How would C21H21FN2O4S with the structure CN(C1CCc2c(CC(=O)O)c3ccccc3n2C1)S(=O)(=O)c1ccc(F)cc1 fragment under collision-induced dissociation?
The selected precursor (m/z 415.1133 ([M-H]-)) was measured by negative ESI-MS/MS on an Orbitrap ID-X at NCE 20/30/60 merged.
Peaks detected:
strong (>30%): 95.0299 [C6H4F-] 158.9918 [C6H4FO2S-]
medium (5-30%): 351.1156 415.1117 [C21H20FN2O4S-]
weak (<5%): 63.9620 [O2S-] 188.0181 [C7H7FNO2S-]
